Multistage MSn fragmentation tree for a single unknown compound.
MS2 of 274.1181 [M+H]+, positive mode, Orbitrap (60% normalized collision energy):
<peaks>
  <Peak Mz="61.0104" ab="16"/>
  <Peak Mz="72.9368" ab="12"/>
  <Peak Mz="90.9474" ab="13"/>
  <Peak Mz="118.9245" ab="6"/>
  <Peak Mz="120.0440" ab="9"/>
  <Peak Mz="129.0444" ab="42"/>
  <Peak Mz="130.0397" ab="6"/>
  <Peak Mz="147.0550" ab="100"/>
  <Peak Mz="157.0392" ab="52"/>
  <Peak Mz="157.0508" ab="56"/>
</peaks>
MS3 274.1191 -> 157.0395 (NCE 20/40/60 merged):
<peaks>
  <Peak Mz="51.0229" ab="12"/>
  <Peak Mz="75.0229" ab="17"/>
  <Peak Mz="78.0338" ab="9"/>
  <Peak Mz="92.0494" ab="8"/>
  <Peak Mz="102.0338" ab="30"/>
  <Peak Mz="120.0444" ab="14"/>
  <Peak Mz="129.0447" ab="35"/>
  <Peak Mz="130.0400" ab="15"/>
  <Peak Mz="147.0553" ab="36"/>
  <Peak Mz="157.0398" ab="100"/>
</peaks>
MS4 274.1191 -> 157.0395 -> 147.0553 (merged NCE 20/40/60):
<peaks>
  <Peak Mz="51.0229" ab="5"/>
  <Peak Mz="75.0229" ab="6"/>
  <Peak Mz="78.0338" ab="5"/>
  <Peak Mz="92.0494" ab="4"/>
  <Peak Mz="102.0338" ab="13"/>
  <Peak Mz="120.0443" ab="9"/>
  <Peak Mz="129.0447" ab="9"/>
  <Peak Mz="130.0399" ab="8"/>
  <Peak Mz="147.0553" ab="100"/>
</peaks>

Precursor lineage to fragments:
C14H16N3O3+ -(C5H11NO2)-> C9H5N2O+
Question: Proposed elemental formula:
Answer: C14H15N3O3
Question: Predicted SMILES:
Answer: n1ccnc2cc(C(=O)NCCCCC(=O)O)ccc12
